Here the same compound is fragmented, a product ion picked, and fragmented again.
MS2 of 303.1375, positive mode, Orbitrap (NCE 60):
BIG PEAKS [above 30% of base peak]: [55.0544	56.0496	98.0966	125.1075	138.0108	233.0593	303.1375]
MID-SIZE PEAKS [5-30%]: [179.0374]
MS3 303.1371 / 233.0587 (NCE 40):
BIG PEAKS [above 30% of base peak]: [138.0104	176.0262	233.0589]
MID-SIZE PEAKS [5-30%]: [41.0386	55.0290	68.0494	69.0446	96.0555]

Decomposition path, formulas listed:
C16H20ClN4+, minus C5H10 gives C11H10ClN4+
Precursor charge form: [M+H]+. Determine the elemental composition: C16H19ClN4. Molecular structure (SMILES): Cc1nnc(-c2cccc(Cl)c2)nc1N1CCC(C)CC1.
